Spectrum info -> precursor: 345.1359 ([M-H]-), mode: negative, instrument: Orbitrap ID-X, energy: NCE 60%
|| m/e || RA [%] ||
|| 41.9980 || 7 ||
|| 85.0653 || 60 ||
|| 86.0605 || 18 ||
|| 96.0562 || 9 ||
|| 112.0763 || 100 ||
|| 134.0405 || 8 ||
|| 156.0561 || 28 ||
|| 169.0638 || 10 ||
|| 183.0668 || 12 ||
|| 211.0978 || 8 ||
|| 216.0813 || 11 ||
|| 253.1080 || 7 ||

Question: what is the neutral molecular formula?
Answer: C17H19FN4O3
Question: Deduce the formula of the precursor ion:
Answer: C17H18FN4O3-
Question: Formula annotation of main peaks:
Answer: 183.0668 C10H7N4-, 169.0638 C10H7N3-, 156.0561 C9H6N3-, 112.0763 C6H10NO-, 86.0605 C4H8NO-
Question: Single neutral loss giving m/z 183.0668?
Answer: C7H11FO3
Question: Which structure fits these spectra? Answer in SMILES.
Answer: CC(C)(C(=O)O)C(=O)N1CCn2c(Cc3ccccc3F)nnc2C1
